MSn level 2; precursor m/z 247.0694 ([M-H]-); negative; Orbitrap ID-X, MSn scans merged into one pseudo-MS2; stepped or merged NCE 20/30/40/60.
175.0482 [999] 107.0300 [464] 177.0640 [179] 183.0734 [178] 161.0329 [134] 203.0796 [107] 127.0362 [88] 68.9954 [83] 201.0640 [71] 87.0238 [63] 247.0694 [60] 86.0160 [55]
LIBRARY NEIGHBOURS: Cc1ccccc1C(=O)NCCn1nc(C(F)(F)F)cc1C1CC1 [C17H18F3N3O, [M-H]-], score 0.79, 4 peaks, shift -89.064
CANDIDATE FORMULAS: C8H16N4OS2 (+0.5 ppm), C5H12ClF3N6 (+1.1 ppm), C13H10F2N2O (+2.2 ppm), C10H11F3N2O2 (-2.4 ppm), C11H15F2O2P (-4.4 ppm); 9 CHNOPSFCl formulas within 5 ppm
FORMULA: C10H11F3N2O2
FRAGMENTS: 203.0796 C9H10F3N2-, 183.0734 C9H9F2N2-, 177.0640 C7H8F3N2-, 175.0482 C7H6F3N2-, 161.0329 C6H4F3N2-
SMILES: C1CC1c1cc(C(F)(F)F)nn1C(C)C(=O)O
